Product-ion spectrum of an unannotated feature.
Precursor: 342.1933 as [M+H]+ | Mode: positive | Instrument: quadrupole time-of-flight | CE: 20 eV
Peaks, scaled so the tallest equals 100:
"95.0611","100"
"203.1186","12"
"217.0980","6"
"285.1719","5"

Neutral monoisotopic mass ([M+H]+): 342.1933 - 1.0073 = 341.1860 Da
Accurate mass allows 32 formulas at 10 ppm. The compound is C18H23N5O2 (+2.5 ppm, 10 rings plus double bonds).
Peak-by-peak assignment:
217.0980 C12H13N2O2+, loss of C6H11N3
203.1186 C12H15N2O+, loss of C6H9N3O
95.0611 C5H7N2+, loss of C13H17N3O2
Structural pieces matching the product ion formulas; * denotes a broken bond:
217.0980 *C(=O)NC1CC(C)N(c2ccccc2)C1=O
95.0611 *Cc1cnn(C)c1
Our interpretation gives 1-methyl-1-[(1-methyl-1H-pyrazol-4-yl)methyl]-3-(5-methyl-2-oxo-1-phenylpyrrolidin-3-yl)urea (C18H23N5O2): CC1CC(NC(=O)N(C)Cc2cnn(C)c2)C(=O)N1c1ccccc1
